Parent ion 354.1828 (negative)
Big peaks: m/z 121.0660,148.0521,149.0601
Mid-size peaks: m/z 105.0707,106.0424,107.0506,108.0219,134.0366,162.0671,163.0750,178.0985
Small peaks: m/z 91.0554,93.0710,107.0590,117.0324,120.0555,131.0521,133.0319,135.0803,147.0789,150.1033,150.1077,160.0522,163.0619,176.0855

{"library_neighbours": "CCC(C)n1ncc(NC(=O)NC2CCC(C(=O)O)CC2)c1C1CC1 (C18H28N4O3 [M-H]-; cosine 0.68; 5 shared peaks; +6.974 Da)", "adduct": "[M-H]-", "formula": "C20H25N3O3", "fragments": "162.0671 C8H8N3O-; 149.0601 C9H9O2-; 121.0660 C8H9O-; 106.0424 C5H4N3-; 105.0707 C8H9-", "smiles": "C(C)(C)(C(=O)Nc1cnc(C(C)(C)C)nc1)c1ccc2c(c1)OCCO2", "instrument": "Bruker timsTOF Pro 2", "collision_energy": "60 eV", "ccs": "200.7"}
